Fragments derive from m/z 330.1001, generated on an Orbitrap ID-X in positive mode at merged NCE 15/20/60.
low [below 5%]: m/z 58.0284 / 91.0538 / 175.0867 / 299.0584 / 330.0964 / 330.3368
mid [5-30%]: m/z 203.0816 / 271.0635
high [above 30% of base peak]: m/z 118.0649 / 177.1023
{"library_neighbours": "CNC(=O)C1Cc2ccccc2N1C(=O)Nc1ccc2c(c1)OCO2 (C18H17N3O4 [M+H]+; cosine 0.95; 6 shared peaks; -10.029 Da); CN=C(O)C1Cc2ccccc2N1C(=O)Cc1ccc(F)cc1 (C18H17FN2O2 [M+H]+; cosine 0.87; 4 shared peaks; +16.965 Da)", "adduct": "[M+H]+", "candidate_formulas": "C8H17F5N3O3P (+0.2 ppm), C17H16ClN3O2 (-0.9 ppm), C13H17FN3O4P (-3.8 ppm), C10H13ClFN9O (+3.8 ppm), C14H17ClFN3O3 (-4.3 ppm); 27 CHNOPSFCl formulas within 5 ppm", "formula": "C17H16ClN3O2", "neutral_losses": "CH5N (methylamine) to 299.0584", "smiles": "CNC(=O)C1Cc2ccccc2N1C(=O)Nc1ccccc1Cl"}
